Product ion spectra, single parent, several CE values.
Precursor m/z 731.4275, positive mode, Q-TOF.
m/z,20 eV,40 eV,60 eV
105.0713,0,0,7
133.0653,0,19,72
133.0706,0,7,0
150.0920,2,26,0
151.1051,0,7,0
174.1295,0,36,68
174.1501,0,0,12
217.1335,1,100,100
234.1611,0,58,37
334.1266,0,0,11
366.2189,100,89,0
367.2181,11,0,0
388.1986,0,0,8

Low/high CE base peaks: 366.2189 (C22H28N3O2+) / 217.1335 (C13H17N2O+).
{"adduct": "[2M+H]+", "formula": "C22H27N3O2", "smiles": "CC(NC(=O)NC1c2ccccc2CC1O)c1cccc(N2CCCC2)c1"}
